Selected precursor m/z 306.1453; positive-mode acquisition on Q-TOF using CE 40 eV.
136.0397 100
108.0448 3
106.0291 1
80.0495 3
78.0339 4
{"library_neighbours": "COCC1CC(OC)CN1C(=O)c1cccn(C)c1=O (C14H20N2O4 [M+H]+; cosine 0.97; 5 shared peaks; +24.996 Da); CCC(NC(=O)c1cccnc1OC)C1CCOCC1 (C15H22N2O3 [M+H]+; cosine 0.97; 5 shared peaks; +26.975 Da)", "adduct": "[M+H]+", "neutral_mass": "305.1376", "candidate_formulas": "C15H19N3O4 (+1.5 ppm), C13H24NO5P (-3.9 ppm), C13H16FN7O (-6.6 ppm); 26 CHNOPSFCl formulas within 10 ppm", "formula": "C15H19N3O4", "fragments": "136.0397 C7H6NO2+; 108.0448 C6H6NO+; 80.0495 C5H6N+; 78.0339 C5H4N+", "groups": "amide, imide, pyridine", "smiles": "CCCN(C(=O)c1cccn(C)c1=O)C1CC(=O)N(C)C1=O", "name": "1-methyl-N-(1-methyl-2,5-dioxopyrrolidin-3-yl)-2-oxo-N-propyl-1,2-dihydropyridine-3-carboxamide"}
